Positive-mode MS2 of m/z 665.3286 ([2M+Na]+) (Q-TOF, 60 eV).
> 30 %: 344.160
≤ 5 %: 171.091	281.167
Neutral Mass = 321.1702
Formula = C17H19N7
Smiles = C1=CCCN(CCNc2ccc3nnc(-c4ccccn4)n3n2)C1
